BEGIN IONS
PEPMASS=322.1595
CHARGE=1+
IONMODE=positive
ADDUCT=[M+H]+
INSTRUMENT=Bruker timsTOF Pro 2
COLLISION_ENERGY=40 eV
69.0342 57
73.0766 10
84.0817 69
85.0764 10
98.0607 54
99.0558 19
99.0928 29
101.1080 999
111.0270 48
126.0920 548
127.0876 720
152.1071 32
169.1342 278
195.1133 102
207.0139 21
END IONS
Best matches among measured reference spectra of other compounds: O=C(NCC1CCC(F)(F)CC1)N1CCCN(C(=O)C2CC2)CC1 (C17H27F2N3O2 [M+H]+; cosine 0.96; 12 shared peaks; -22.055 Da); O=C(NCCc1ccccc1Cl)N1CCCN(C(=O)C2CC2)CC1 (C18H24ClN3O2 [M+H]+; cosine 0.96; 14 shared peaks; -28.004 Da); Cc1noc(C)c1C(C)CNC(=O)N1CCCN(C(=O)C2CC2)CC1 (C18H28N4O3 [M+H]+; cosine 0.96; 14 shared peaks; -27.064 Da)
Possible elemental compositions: C16H20F5N (+2.0 ppm), C15H28ClNO2S (-2.2 ppm), C14H17F2N7 (+2.7 ppm), C16H23N3O2S (+3.5 ppm), C9H23F3N5O2P (-6.0 ppm); 33 CHNOPSFCl formulas within 10 ppm
Empirical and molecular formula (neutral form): C16H23N3O2S
Interpreted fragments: 195.1133 C10H15N2O2+, 169.1342 C9H17N2O+, 127.0876 C6H11N2O+, 126.0920 C7H12NO+, 101.1080 C5H13N2+
Rings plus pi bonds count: 7
Annotation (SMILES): O=C(NCCc1ccsc1)N1CCCN(C(=O)C2CC2)CC1
